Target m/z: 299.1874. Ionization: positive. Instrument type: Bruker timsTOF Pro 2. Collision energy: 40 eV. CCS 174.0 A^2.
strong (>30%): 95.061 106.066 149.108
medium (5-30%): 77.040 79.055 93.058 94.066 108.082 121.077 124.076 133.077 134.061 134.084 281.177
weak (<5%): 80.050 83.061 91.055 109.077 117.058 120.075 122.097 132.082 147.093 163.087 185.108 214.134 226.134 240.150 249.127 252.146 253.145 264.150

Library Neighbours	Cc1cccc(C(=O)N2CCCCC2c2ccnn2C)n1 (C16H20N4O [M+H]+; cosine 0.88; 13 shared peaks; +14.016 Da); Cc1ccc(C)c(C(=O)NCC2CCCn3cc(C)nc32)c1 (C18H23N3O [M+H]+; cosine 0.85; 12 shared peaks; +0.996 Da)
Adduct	[M+H]+
Neutral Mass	298.1794
Formula	C17H22N4O
Rdbe	9
Smiles	C1CCN(C(=O)c2cc(CC)ccn2)C(c2cc(C)n[nH]2)C1
Name	4-ethyl-2-[2-(3-methyl-1H-pyrazol-5-yl)piperidine-1-carbonyl]pyridine
